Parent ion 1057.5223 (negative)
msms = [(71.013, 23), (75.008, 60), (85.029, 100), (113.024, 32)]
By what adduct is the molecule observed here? [M-H]-
Which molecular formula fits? C52H82O22
Best-matching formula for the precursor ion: C52H81O22-
What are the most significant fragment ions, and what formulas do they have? 113.024 C5H5O3-, 85.029 C4H5O2-, 75.008 C2H3O3-, 71.013 C3H3O2-
Compound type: Lipids and lipid-like molecules > Prenol lipids > Terpene glycosides
Molecular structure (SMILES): CC1OC(OC2C(OC(=O)C34CCC(C)(C)CC3C3=CCC5C6(C)CCC(OC7OC(C(=O)O)C(O)C(O)C7O)C(C)(C)C6CCC5(C)C3(C)CC4O)OC(CO)C2O)C(O)C(O)C1OC1OCC(O)C(O)C1O
Instrument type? Orbitrap ID-X
CE: NCE 60%
